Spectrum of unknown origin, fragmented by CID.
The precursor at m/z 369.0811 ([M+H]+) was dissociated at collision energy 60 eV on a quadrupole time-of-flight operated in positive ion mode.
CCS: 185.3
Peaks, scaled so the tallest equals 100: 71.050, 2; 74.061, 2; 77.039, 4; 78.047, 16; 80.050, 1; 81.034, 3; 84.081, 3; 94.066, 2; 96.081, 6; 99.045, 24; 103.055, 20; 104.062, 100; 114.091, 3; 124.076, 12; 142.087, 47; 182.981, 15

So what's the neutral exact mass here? 368.0736
Q: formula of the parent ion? C16H22BrN2O3+
Interpreted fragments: 182.981 C8H8Br+; 142.087 C7H12NO2+; 124.076 C7H10NO+; 104.062 C8H8+; 103.055 C8H7+; 99.045 C5H7O2+; 96.081 C6H10N+; 78.047 C6H6+
What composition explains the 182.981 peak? C8H8Br+
The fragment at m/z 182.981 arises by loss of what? C8H14N2O3
Which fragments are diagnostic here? 84.081 = tetrahydropyridinium (piperidine type); 77.039 = phenyl
What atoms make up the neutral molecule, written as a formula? C16H21BrN2O3
What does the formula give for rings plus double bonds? 7
Substructure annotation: carboxylic acid; amide; tertiary amine; benzene ring; piperidine; aryl bromide
Identify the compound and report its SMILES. CC(NC(=O)CN1CCCC(C(=O)O)C1)c1ccc(Br)cc1
